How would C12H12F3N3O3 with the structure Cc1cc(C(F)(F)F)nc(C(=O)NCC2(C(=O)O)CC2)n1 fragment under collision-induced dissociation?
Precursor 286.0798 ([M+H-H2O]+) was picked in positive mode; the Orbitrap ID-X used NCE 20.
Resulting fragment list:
286.080 218 C12H11F3N3O2+
268.069 33 C12H9F3N3O+
218.053 31 C8H7F3N3O+
188.043 39 C7H5F3N3+
99.044 999 C5H7O2+
81.033 122 C5H5O+
53.038 97 C4H5+
